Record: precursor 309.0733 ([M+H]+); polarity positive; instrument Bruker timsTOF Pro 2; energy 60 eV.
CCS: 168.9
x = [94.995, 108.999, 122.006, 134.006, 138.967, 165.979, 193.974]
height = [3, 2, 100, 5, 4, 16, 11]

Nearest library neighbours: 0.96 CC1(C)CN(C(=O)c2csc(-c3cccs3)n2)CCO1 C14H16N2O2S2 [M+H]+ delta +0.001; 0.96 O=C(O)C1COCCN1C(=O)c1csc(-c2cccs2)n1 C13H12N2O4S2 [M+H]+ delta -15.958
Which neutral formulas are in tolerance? C12H10F2N6S (+1.5 ppm), C14H16N2O2S2 (+2.3 ppm), C9H17ClN6S2 (+5.1 ppm), C7H19ClFN4O2PS (+6.9 ppm), C15H17O3PS (+7.9 ppm); 74 CHNOPSFCl formulas within 10 ppm
What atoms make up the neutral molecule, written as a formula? C14H16N2O2S2
What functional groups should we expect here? amide, morpholine, thiophene, thiazole
Report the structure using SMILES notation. O=C(c1csc(-c2cccs2)n1)N1CCOC(CC)C1
Putative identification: 2-ethyl-4-[2-(thiophen-2-yl)-1,3-thiazole-4-carbonyl]morpholine
